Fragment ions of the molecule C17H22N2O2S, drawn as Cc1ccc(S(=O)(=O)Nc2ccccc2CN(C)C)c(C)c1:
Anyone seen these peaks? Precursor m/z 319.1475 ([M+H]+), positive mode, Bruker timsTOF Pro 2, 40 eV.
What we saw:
idx|Mass|I|annotation
1|105.071|4|C8H9+
2|106.067|3|
3|107.073|3|C7H9N+
4|135.092|13|C8H11N2+
5|180.081|7|
6|194.097|100|
7|208.113|4|
8|210.128|9|
Collision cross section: 169.7
